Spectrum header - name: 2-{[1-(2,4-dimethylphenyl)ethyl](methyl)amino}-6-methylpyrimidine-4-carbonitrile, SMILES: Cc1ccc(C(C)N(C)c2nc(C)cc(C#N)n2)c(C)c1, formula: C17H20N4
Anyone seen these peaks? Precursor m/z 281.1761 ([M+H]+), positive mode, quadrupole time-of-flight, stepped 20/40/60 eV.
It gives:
77.0392	30	C6H5+
79.0548	25
91.0549	120	C7H7+
93.0454	40	C5H5N2+
103.0546	26	C8H7+
105.0453	50	C6H5N2+
105.0704	195	C8H9+
115.0548	87	C9H7+
117.0704	89	C9H9+
118.0779	57	C9H10+
131.0861	101	C10H11+
132.0560	31	C7H6N3+
133.1016	893	C10H13+
134.0613	32
147.0667	26	C7H7N4+
149.0827	999	C7H9N4+
175.0986	56	C9H11N4+
